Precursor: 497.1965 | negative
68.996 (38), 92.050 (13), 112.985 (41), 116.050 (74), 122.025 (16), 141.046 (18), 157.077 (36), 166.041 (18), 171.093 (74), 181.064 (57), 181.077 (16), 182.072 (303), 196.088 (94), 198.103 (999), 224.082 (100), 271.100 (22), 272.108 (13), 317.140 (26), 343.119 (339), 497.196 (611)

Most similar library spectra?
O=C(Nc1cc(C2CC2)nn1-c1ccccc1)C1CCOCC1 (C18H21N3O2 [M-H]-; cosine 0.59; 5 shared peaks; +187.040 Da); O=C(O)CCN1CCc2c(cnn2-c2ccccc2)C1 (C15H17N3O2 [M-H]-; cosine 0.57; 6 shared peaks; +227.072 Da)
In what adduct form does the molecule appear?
[M-H]-
Write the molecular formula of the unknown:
C32H26N4O2
Composition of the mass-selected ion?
C32H25N4O2-
Identify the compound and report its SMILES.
c1cccc(-c2ccccc2)c1C(=O)Nc1ccc(C(=O)N2CCc3[nH]c(C)nc3-c3ccccc32)cc1
Any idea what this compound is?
Conivaptan
MS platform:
Orbitrap ID-X, MSn scans merged into one pseudo-MS2
Which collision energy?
stepped or merged NCE 20/40/45/60
